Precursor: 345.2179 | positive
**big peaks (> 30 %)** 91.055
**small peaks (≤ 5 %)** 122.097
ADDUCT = [M+H]+
NEUTRAL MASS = 344.2100
FORMULA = C20H28N2O3
FRAGMENTS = 91.055 C7H7+
DIAGNOSTIC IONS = 91.055 = benzyl/tropylium
SMILES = O=C(O)CCCC(=O)N1CCC2(CCN(Cc3ccccc3)CC2)C1
INSTRUMENT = Bruker timsTOF Pro 2
COLLISION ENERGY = 60 eV
CCS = 186.9
